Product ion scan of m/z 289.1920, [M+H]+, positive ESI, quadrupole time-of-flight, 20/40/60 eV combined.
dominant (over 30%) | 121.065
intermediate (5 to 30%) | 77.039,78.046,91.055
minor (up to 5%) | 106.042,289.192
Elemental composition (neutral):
C17H24N2O2
Which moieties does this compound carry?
amide; methoxy; primary amine; benzene ring
Identify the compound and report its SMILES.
COc1ccc(CN(C(=O)CC2(N)CCC2)C2CC2)cc1
